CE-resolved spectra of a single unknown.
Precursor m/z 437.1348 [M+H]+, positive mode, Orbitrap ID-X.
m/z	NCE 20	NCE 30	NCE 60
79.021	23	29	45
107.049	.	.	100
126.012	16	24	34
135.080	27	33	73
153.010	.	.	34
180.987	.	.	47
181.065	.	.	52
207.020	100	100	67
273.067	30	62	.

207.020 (C11H8ClO2+) is most intense at low collision energy but is overtaken by 107.049 (C7H7O+) at high collision energy.
1. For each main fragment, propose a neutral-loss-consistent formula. 273.067 C16H14ClO2+, 207.020 C11H8ClO2+, 181.065 C13H9O+, 135.080 C9H11O+, 107.049 C7H7O+
2. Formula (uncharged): C22H25ClO7
3. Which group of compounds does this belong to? Benzene and substituted derivatives / Diphenylmethanes
4. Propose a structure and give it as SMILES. CCOc1ccc(Cc2cc(C34OCC(CO)(O3)C(O)C(O)C4O)ccc2Cl)cc1
5. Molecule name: Ertugliflozin
